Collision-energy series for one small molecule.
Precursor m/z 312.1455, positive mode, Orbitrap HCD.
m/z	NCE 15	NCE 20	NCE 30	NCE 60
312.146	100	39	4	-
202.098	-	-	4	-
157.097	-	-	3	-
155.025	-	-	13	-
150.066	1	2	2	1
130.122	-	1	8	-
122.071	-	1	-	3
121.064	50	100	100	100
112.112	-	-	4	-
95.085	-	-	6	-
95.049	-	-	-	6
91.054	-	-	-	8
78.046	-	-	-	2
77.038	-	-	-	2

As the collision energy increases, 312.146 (C16H18N5O2+) gives way to 121.064 (C8H9O+) as the dominant ion.
What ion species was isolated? [M+H]+
Which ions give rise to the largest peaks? 121.064 C8H9O+
Formula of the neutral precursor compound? C16H17N5O2
Best-matching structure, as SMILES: c12ncnn1CC(c1nc(Cc3ccc(OC)cc3)no1)CC2
